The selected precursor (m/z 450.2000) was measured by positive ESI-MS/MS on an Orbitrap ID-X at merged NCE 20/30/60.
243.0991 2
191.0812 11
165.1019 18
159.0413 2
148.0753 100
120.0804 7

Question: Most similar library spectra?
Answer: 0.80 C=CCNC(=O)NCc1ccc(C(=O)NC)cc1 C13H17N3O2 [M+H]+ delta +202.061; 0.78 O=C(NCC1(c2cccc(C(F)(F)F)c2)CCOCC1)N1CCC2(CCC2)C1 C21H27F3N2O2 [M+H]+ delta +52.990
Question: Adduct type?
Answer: [M+H]+
Question: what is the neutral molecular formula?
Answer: C23H26F3N3O3
Question: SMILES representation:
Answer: O=C(NCc1cc2c([nH]c1=O)CCC2)NC(c1cccc(C(F)(F)F)c1)C1CCOCC1
